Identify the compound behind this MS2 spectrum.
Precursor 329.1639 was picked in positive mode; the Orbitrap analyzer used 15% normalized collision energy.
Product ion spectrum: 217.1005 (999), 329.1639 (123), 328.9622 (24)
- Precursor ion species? [M+H]+
- State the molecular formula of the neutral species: C14H24N4O3S
- Inferred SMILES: CC(C)c1noc(CN2CCC(NS(=O)(=O)C3CC3)CC2)n1
